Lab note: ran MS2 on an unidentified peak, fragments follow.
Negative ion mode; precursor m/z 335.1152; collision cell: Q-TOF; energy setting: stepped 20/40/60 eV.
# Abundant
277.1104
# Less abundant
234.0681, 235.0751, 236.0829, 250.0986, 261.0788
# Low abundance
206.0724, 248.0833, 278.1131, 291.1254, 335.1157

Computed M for [M-H]-: 335.1152 + 1.0073 = 336.1225
Of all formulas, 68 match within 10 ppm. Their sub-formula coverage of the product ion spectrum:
C18H16N4O3 +0.7 ppm, 97%
C10H17F5N4O3 +1.2 ppm, 100%
C8H22F2N6O2S2 +3.3 ppm, 100%
C12H17N8O2P +3.8 ppm, 100%
C11H13FN10O2 +5.3 ppm, 100%
Parsimony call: C18H16N4O3 (+0.7 ppm, RDBE 13) beats C10H17F5N4O3, which covers the fragments equally but needs more heteroatom kinds.
Subformula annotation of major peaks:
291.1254 C17H15N4O-, loss of carbon dioxide (CO2)
277.1104 C16H13N4O-, loss of C2H2O2
261.0788 C15H9N4O-, loss of C3H6O2 (methyl acetate or propionic acid)
Substructure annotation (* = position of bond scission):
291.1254 *COc1cccc(C=Cc2nccc(-c3cnn(C)c3)n2)c1
277.1104 *Oc1cccc(C=Cc2nccc(-c3cnn(C)c3)n2)c1
261.0788 *Oc1cccc(C=Cc2nccc(-c3cnn(*)c3)n2)c1
Solution: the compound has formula C18H16N4O3 and SMILES Cn1cc(-c2ccnc(C=Cc3cccc(OCC(=O)O)c3)n2)cn1.
